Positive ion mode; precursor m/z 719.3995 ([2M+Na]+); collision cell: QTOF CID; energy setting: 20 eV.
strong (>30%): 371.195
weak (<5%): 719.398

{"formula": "C19H28N2O4", "fragments": "371.195 C19H28N2NaO4+"}
